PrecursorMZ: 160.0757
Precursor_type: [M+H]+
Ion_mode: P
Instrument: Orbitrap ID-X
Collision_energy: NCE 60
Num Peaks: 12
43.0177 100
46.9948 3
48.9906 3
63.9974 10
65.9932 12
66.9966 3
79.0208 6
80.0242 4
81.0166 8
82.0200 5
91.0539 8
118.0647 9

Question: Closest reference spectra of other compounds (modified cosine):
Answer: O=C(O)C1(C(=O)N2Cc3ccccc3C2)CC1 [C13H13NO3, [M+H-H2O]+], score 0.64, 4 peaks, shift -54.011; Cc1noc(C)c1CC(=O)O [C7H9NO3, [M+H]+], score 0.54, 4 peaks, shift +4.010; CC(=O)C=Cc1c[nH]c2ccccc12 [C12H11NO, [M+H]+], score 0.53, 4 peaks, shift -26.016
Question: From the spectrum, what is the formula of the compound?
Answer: C10H9NO
Question: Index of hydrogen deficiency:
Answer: 7
Question: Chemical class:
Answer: Indoles and derivatives
Question: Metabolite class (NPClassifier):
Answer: Alkaloids / Tryptophan alkaloids / Simple indole alkaloids
Question: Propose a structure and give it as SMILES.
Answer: CC(=O)c1c[nH]c2ccccc12
Question: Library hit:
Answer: 3-Acetylindole
